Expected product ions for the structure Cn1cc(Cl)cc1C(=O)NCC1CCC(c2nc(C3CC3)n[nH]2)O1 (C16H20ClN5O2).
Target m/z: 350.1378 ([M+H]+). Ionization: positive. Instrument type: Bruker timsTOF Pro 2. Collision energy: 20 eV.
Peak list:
n  mz  Int.
1  142.006  17
2  174.104  7
3  191.130  8
4  192.115  7
5  217.109  4
6  235.119  91
7  332.128  8
8  350.138  100
